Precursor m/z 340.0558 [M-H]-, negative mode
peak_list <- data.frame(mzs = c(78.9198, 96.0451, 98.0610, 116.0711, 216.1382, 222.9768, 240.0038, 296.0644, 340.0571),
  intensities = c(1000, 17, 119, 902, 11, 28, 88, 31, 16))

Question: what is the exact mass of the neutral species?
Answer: 341.0627
Question: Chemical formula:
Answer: C15H20BrNO3
Question: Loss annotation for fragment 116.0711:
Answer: C10H9BrO
Question: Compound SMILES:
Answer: C(C)(CCC(=O)O)NC(=O)CCc1ccc(Br)c(C)c1
Question: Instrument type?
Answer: Bruker timsTOF Pro 2
Question: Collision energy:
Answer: 40 eV
Question: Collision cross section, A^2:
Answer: 173.1
